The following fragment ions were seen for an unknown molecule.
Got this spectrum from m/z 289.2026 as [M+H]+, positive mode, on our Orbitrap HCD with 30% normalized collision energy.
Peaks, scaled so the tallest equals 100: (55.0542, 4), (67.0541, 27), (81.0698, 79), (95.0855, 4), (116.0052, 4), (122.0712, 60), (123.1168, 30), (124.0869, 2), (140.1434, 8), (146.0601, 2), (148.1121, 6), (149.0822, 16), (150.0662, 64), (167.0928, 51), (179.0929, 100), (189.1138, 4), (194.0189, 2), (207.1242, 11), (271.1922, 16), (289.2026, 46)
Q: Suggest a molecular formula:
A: C16H24N4O
Q: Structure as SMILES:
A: O=C(NC1CC1C1CCCCC1)C1CCCn2ncnc21
